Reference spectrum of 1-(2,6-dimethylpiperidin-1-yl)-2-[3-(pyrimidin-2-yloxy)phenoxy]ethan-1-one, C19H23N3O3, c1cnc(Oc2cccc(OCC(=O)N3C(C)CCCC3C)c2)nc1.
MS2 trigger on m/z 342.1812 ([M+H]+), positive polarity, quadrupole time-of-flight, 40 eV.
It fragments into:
70.065 ... 16 | 84.081 ... 13 | 98.097 ... 31 | 112.112 ... 100 | 126.128 ... 23 | 140.107 ... 25 | 158.060 ... 14 | 173.071 ... 11 | 189.067 ... 41 | 201.067 ... 60 | 229.061 ... 15 | 246.088 ... 19.
